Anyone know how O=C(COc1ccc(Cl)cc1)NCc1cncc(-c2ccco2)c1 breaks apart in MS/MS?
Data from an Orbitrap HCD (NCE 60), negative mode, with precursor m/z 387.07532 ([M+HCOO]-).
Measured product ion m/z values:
strong (>30%): 44.99764 126.99489 144.04468
medium (5-30%): 59.01323 [C2H3O2-]
weak (<5%): 126.01083 186.05499 283.06366
